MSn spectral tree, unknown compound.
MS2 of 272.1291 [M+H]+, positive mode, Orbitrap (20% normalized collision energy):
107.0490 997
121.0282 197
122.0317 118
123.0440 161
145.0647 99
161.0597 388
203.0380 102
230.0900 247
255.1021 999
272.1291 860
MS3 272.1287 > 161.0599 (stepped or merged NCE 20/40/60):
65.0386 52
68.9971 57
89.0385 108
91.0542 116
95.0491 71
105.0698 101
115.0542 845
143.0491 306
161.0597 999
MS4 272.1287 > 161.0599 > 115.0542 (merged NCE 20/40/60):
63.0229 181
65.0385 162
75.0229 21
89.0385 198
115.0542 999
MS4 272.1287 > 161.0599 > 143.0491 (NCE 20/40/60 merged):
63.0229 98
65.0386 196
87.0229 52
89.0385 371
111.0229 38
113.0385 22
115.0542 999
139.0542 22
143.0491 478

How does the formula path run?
C16H18NO3+ -(C6H9NO)-> C10H9O2+ -(CH2O2)-> C9H7+
C16H18NO3+ -(C6H9NO)-> C10H9O2+ -(H2O)-> C10H7O+
- Which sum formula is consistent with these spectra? C16H17NO3
- Compound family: Benzylisoquinolines
- Library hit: Norcoclaurine
- Write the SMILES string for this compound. Oc1ccc(CC2NCCc3cc(O)c(O)cc32)cc1
- Reported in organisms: Gnetum parvifolium, Nelumbo nucifera, Gnetum montanum, Aconitum triphyllum and others
